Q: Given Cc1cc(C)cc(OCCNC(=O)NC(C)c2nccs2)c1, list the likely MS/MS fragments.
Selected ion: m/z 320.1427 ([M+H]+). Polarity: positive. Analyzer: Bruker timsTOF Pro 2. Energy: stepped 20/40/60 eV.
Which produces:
[86.006,9] C3H4NS+
[112.022,100] C5H6NS+
[123.081,2] C8H11O+
[129.049,33] C5H9N2S+
[155.028,9] C6H7N2OS+
[166.123,7] C10H16NO+
CCS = 175.1
